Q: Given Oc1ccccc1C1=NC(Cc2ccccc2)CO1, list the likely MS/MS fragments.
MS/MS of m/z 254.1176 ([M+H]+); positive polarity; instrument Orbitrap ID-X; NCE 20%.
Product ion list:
S, >30%: 254.1175 [C16H16NO2+] | M, 5-30%: 117.0694 [C9H9+] 121.0280 [C7H5O2+] 134.0960 [C9H12N+] 138.0545 [C7H8NO2+]
